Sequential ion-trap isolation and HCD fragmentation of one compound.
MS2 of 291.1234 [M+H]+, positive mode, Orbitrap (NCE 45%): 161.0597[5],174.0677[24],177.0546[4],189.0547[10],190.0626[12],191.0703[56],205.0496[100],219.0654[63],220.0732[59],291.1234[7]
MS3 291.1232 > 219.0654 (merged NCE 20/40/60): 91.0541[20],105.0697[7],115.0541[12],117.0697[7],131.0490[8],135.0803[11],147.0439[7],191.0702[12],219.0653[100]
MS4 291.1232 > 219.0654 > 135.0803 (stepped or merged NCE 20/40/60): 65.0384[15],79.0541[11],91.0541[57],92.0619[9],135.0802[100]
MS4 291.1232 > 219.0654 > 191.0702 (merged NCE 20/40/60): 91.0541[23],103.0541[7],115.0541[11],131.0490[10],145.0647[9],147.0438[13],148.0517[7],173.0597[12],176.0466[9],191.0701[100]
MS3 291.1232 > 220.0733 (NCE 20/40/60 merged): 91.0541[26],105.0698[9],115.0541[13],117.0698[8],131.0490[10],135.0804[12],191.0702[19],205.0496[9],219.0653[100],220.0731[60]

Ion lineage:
C16H19O5+ -(C4H8O)-> C12H11O4+ -(CO)-> C11H11O3+
C16H19O5+ -(C4H7O)-> C12H12O4+
- MolecularFormula: C16H18O5
- Identified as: (-)-Toddanol
- Top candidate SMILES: C=C(C)C(O)Cc1c(OC)cc2oc(=O)ccc2c1OC
